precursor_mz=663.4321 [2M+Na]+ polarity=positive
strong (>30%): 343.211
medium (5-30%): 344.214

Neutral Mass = 320.2212
Formula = C17H28N4O2
Instrument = Bruker timsTOF Pro 2
Collision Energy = 20/40/60 eV combined
Ccs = 250.5
